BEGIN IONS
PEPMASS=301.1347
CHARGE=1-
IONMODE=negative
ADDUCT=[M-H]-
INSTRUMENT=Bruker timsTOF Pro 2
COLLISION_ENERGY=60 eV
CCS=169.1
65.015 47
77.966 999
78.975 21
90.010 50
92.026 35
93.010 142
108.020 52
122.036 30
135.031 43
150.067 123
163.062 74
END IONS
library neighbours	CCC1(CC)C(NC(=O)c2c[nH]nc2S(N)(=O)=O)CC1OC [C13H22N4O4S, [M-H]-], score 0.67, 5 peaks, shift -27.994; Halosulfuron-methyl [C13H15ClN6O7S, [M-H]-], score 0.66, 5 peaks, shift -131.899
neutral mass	302.1413
formula	C12H22N4O3S
precursor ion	C12H21N4O3S-
fragments	150.067 C7H8N3O-; 93.010 C4HN2O-; 77.966 NO2S-; 65.015 C3HN2-
smiles	CCC(CC)CN(CC)C(=O)c1c[nH]nc1S(N)(=O)=O
